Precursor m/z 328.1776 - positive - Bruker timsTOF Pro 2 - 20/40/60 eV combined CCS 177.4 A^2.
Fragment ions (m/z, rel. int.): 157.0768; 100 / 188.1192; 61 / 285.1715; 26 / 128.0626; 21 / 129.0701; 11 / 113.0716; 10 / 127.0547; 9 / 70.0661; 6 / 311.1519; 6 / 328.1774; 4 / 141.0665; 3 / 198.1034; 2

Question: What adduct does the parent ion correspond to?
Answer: [M+H]+
Question: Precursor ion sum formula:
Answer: C17H22N5O2+
Question: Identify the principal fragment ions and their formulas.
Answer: 285.1715 C16H21N4O+; 188.1192 C11H14N3+; 157.0768 C10H9N2+; 113.0716 C5H9N2O+; 70.0661 C4H8N+
Question: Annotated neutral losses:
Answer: CHNO (isocyanic acid) to 285.1715
Question: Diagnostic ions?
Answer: 70.0661 = pyrrolinium (proline/pyrrolidine immonium)
Question: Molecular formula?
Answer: C17H21N5O2
Question: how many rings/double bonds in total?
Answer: 10
Question: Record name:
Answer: (2S)-N2-methyl-N2-[(5-phenyl-1H-pyrazol-3-yl)methyl]pyrrolidine-1,2-dicarboxamide
Question: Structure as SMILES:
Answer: CN(Cc1cc(-c2ccccc2)[nH]n1)C(=O)C1CCCN1C(N)=O
